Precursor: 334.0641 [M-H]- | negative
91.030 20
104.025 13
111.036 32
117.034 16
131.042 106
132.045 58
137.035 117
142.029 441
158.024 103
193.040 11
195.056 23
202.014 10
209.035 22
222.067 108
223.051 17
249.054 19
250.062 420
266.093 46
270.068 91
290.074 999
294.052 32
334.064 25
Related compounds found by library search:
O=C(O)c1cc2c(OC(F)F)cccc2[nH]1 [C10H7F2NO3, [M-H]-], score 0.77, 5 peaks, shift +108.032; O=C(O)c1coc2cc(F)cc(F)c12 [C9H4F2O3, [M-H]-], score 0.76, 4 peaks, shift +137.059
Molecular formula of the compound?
C15H11F2N3O4
Can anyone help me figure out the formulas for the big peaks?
290.074 C14H10F2N3O2-; 250.062 C14H8N3O2-; 222.067 C13H8N3O-; 142.029 C9H4NO-; 131.042 C5H5F2N2-
Connectivity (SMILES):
Cn1ncc(C(=O)Nc2ccc3oc(C(=O)O)cc3c2)c1C(F)F
Which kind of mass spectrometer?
Orbitrap ID-X
Collision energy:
30% (normalized)
